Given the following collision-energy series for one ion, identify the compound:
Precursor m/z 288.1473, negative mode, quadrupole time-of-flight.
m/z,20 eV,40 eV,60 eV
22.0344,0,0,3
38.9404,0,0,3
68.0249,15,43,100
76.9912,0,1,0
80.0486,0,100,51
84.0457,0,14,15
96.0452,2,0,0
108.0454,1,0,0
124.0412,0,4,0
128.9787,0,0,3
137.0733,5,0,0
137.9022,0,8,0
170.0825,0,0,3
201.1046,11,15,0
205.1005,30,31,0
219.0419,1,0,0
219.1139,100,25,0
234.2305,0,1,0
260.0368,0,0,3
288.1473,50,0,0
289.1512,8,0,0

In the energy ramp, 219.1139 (C12H15N2O2-) starts as the base peak and 68.0249 (C2H2N3-) ends as it.
{"adduct": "[M-H]-", "fragments": "219.1139 C12H15N2O2-, 201.1046 C12H13N2O-, 84.0457 C4H6NO-, 80.0486 C5H6N-, 68.0249 C2H2N3-", "formula": "C14H19N5O2", "smiles": "Cc1cc[nH]c1C(=O)N1CCCC(O)(Cn2ccnn2)C1"}
